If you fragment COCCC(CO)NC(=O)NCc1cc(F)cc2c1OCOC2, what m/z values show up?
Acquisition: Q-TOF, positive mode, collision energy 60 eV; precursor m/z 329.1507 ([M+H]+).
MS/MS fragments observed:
137.0406 48 C8H6FO+
109.0454 100 C7H6F+
89.0386 2 C7H5+
83.0294 24 C5H4F+
74.0609 2 C3H8NO+
CCS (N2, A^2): 171.9
